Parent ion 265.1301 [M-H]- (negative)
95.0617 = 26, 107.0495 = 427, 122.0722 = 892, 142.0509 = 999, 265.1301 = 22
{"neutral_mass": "266.1379", "formula": "C12H18N4O3", "precursor_ion": "C12H17N4O3-", "fragments": "142.0509 C6H8NO3-; 122.0722 C6H8N3-", "groups": "alcohol, urea, pyrimidine", "smiles": "CCc1ncc(NC(=O)NC2(CO)CCOC2)cn1", "instrument": "Bruker timsTOF Pro 2", "collision_energy": "stepped 20/40/60 eV", "ccs": "164.5"}
